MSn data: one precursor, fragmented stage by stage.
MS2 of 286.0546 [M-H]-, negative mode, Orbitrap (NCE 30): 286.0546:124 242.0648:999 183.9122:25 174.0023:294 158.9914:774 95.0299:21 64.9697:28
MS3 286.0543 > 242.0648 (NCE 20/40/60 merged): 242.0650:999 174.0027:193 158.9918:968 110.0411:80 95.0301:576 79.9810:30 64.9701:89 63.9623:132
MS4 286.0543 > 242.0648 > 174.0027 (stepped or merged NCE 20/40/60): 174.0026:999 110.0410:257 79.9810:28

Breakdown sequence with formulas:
C12H13FNO4S- -(CO2)-> C11H13FNO2S- -(C5H8)-> C6H5FNO2S-
Give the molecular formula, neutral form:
C12H14FNO4S
Any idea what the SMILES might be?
O=C(O)C1CCN(S(=O)(=O)c2ccc(F)cc2)CC1
What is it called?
1-[(4-fluorophenyl)sulfonyl]-4-piperidinecarboxylic acid
